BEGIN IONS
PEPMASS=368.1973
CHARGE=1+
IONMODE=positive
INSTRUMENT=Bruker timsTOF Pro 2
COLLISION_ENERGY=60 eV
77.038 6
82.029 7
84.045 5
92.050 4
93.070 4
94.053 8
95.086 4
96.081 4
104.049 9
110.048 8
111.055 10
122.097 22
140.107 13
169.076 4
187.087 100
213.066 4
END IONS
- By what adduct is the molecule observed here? [M+H]+
- Molecular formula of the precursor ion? C21H26N3O3+
- Major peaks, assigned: 187.087 C11H11N2O+; 140.107 C8H14NO+; 122.097 C8H12N+; 111.055 C5H7N2O+; 104.049 C7H6N+
- Predicted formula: C21H25N3O3
- Give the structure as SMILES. CC(=O)N1CCC(CCC(=O)Nc2cnccc2Oc2ccccc2)CC1
